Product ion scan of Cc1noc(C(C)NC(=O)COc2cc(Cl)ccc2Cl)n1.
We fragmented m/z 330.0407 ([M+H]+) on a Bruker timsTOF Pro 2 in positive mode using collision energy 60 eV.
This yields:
Big peaks, over 30%: [144.961 [C6H3Cl2+],111.000 [C6H4Cl+],108.985 [C6H2Cl+],112.007 [C6H5Cl+]]
Mid-size peaks, 5 to 30%: [174.967,75.023 [C6H3+],172.967,146.977 [C6H5Cl2+],74.015 [C6H2+]]
Small peaks, up to 5%: [77.038 [C6H5+]]
